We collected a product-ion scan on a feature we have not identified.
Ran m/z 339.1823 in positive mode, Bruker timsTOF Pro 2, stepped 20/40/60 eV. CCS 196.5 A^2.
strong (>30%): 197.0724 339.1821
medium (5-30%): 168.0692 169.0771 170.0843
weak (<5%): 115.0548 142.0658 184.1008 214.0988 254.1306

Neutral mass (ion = [M+H]+): 339.1823 - 1.0073 = 338.1750 Da.
Filtering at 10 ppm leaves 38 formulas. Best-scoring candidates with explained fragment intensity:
C10H24FN8O2P +1.9 ppm, 88%
C19H22N4O2 +2.2 ppm, 100%
C9H20F2N10O2 +3.4 ppm, 90%
The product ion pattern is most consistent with C19H22N4O2 (mass error +2.2 ppm, RDBE 11).
Proposed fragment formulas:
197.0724 C12H9N2O+, loss of C7H14N2O
170.0843 C11H10N2+, loss of C8H13N2O2
169.0771 C11H9N2+, loss of C8H14N2O2
168.0692 C11H8N2+, loss of C8H15N2O2
142.0658 C10H8N+, loss of C9H15N3O2
Substructure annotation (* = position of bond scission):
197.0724 *C(=O)c1ccc(Nc2ccncc2)cc1
170.0843 *c1ccc(Nc2ccncc2)cc1
169.0771 *c1ccc(Nc2ccncc2)cc1
168.0692 *c1ccc(Nc2ccncc2)cc1
Correct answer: O=C(NCCCN1CCCC1=O)c1ccc(Nc2ccncc2)cc1 with formula C19H22N4O2
